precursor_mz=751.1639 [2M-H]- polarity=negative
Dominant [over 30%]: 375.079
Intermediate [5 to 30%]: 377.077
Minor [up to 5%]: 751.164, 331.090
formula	C15H21ClN2O5S
fragments	375.079 C15H20ClN2O5S-
instrument	Bruker timsTOF Pro 2
collision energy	20 eV
ccs	252.7
